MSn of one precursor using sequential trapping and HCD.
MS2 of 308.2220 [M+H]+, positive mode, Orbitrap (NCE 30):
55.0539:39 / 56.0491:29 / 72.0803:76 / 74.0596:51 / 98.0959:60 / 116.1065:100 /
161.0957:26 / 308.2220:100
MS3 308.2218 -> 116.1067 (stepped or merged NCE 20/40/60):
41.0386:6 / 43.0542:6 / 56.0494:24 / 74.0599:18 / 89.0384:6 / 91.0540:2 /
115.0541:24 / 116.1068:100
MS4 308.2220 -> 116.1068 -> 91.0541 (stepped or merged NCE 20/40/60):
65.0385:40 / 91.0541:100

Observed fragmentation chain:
C18H30NO3+ -(C12H16O2)-> C6H14NO+
- Assigned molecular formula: C18H29NO3
- Candidate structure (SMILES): O(CC(O)CNC(C)C)c1ccc(CCOCC2CC2)cc1
- Chemical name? Levobetaxolol
